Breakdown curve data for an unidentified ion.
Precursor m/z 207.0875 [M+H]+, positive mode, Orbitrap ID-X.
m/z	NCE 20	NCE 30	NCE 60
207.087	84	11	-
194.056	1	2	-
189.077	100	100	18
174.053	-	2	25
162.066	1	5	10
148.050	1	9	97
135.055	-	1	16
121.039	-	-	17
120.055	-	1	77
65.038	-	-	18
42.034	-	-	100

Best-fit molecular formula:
C9H10N4O2
Resolved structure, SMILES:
Cn1cc(-c2nn(C)cc2C(=O)O)cn1
